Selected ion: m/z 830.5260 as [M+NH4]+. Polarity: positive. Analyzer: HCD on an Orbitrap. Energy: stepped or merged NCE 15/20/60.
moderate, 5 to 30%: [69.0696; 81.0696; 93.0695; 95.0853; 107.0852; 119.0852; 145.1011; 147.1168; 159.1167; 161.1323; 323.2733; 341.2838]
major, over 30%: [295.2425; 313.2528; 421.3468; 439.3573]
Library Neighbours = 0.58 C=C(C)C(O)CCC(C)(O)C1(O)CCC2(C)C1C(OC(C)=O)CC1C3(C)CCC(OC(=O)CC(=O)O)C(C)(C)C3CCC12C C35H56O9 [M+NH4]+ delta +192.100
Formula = C43H72O14
Groups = alcohol; methoxy; glycoside; steroid-type tetracycle
Smiles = COC1C=C2C(CCC(OC3OC(CO)C(O)C(O)C3O)C2(C)C)C2(C)CCC3(C)C(C(C)C(O)C(C=C(C)C)OC4OC(CO)C(O)C(O)C4O)CCC3(C)C12
Name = Karaviloside V
Reported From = Momordica charantia
